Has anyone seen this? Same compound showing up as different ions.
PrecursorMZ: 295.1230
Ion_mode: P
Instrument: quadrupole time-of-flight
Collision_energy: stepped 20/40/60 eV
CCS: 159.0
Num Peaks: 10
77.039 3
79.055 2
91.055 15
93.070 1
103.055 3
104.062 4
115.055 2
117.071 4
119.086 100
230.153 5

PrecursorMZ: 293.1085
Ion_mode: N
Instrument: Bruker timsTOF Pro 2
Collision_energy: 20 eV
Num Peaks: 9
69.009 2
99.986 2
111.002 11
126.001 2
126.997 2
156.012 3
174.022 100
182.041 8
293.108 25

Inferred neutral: 294.1157 from 295.1230 as [M+H]+; 294.1158 from 293.1085 as [M-H]-
1. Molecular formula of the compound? C13H18N4O2S
2. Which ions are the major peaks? from the [M+H]+ precursor, 119.086 C9H11+, 117.071 C9H9+, 104.062 C8H8+, 91.055 C7H7+, 77.039 C6H5+
3. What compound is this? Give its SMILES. Cc1ccc(CS(=O)(=O)C(C)c2nnnn2C)cc1C
